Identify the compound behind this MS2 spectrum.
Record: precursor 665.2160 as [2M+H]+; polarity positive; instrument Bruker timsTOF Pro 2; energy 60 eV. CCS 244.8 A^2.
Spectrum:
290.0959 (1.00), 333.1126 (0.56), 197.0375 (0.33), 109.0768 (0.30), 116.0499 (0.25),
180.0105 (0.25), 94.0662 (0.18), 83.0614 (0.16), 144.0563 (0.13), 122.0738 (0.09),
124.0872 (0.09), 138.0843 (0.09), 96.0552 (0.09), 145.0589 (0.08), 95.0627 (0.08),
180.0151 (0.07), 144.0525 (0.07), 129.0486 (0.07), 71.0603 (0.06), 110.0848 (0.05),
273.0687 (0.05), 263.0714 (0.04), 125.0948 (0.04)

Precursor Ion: C28H33N12O4S2+
Formula: C14H16N6O2S
Rdbe: 10
Name: 4-cyano-3-methyl-N-{5H,6H,7H,8H,9H-[1,2,3,4]tetrazolo[1,5-a]azepin-7-yl}benzene-1-sulfonamide
Smiles: Cc1cc(S(=O)(=O)NC2CCc3nnnn3CC2)ccc1C#N
